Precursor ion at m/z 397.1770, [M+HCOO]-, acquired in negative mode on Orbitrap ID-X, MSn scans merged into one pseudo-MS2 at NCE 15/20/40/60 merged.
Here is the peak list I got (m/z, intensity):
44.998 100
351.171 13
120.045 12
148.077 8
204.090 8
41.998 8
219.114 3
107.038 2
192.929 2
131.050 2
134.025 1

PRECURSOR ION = C22H25N2O5-
NEUTRAL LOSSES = CH2O2 (formic acid from the adduct) to 351.171
FORMULA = C21H24N2O3
RDBE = 11
SMILES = C1(CNC(=O)CCc2ccccc2)CC(=O)N(c2ccc(OC)cc2)C1
